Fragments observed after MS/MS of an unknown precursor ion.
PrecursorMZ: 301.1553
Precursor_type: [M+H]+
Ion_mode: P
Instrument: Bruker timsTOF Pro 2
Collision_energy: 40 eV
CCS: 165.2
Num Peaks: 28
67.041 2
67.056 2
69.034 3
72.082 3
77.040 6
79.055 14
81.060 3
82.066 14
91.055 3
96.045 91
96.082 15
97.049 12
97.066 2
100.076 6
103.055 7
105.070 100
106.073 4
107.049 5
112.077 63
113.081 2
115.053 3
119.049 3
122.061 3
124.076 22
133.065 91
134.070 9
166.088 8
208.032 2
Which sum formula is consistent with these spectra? C17H20N2O3. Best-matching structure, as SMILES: CCc1noc(C)c1CNC(=O)C1COc2ccccc2C1.
